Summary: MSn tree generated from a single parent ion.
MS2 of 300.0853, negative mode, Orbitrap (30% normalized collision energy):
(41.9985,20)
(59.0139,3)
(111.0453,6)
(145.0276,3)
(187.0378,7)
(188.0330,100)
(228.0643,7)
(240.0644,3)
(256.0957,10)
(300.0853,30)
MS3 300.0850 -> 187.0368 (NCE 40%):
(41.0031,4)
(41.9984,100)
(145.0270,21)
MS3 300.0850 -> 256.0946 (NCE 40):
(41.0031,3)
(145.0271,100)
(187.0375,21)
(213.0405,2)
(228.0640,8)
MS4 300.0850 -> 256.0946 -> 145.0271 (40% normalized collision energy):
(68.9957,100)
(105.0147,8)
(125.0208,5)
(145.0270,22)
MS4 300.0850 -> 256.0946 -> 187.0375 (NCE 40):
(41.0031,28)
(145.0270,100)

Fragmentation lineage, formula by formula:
C14H13F3NO3- -(CO2)-> C13H13F3NO- -(C6H9NO)-> C7H4F3-
Question: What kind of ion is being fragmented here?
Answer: [M-H]-
Question: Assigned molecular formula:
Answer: C14H14F3NO3
Question: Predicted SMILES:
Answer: FC(F)(F)c1cccc(C(=O)NC2(CC(=O)O)CCC2)c1
